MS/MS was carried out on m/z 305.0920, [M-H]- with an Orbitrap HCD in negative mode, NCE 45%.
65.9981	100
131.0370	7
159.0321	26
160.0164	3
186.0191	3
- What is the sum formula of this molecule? C18H14N2O3
- Identify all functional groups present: amide; phenol; nitrile; benzene ring
- Give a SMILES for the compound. N#CC(=Cc1ccc(O)c(O)c1)C(=O)N1CCc2ccccc21
- Any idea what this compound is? Tyrphostin AG 528
